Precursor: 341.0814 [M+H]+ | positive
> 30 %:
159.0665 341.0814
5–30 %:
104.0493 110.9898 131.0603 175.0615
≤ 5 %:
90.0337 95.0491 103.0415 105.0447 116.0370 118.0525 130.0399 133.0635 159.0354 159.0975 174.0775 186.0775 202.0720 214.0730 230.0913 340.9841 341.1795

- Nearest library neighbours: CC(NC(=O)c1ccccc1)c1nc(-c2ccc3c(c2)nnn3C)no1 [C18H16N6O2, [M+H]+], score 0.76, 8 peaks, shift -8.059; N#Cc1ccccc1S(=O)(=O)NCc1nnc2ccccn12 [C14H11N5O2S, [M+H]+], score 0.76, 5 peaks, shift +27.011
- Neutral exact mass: 340.0742
- Proposed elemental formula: C15H12N6O2S
- What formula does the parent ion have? C15H13N6O2S+
- Major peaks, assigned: 174.0775 C8H8N5+, 110.9898 C5H3OS+
- Annotation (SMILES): Cn1nnc2ccc(-c3noc(CNC(=O)c4cccs4)n3)cc21
- MS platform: Orbitrap ID-X
- Which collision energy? NCE 20/45/60 merged
